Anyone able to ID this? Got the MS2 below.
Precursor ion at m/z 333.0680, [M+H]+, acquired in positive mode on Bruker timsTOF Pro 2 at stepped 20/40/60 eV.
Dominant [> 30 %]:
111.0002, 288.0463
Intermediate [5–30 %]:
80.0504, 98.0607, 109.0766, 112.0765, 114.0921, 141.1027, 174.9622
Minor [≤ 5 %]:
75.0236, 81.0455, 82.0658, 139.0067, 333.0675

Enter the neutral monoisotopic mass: 332.0598. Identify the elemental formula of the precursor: C13H18ClN2O4S+. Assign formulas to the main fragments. 288.0463 C12H15ClNO3S+; 141.1027 C7H13N2O+; 112.0765 C6H10NO+; 111.0002 C6H4Cl+; 109.0766 C6H9N2+. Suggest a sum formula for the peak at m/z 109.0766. C6H9N2+. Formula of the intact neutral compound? C13H17ClN2O4S. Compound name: 1-(4-chlorobenzenesulfonyl)-2-(methoxymethyl)pyrrolidine-2-carboxamide. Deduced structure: C(OC)C1(C(N)=O)CCCN1S(=O)(=O)c1ccc(Cl)cc1.
